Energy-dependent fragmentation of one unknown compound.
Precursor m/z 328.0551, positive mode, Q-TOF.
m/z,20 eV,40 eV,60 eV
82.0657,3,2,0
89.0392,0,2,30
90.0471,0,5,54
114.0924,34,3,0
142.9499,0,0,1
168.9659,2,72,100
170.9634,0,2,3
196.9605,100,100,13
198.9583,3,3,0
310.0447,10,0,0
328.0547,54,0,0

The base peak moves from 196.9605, C8H6BrO+, at the lowest energy to 168.9659, C7H6Br+, at the highest.
adduct	[M+H]+
formula	C14H18BrNO3
smiles	COC1CC(CO)N(C(=O)c2cccc(Br)c2C)C1
